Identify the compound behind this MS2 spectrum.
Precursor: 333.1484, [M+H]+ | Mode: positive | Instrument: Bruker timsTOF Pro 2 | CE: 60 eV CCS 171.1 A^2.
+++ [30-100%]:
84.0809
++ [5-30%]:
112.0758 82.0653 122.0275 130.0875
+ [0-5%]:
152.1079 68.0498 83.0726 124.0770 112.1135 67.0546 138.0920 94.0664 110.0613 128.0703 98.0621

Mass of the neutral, [M+H]+ basis: 333.1484 - 1.0073 = 332.1411 Da
Elemental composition C14H24N2O5S (+1.6 ppm, RDBE 4), picked from 58 formulas within 10 ppm.
Working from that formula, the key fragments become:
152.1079 C9H14NO+, loss of C5H11NO4S
130.0875 C6H12NO2+, loss of C8H13NO3S
122.0275 C3H8NO2S+, loss of C11H17NO3
112.0758 C6H10NO+, loss of C8H15NO4S
84.0809 C5H10N+, loss of C9H15NO5S; tetrahydropyridinium (piperidine type)
83.0726 C5H9N+, loss of C9H16NO5S
82.0653 C5H8N+, loss of C9H17NO5S
68.0498 C4H6N+, loss of C10H19NO5S
Explained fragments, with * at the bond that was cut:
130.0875 *N1CCCC(C(=O)O)C1
Correct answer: CCS(=O)(=O)N1CCC(C(=O)N2CCCC(C(=O)O)C2)CC1 with formula C14H24N2O5S
